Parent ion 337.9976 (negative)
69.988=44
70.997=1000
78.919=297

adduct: [M-H]-
neutral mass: 339.0041
formula: C13H14BrN3OS
name: N-[2-(2-bromophenyl)propan-2-yl]-4-methyl-1,2,3-thiadiazole-5-carboxamide
smiles: Cc1nnsc1C(=O)NC(C)(C)c1ccccc1Br
instrument: Bruker timsTOF Pro 2
collision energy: 40 eV
ccs: 166.1
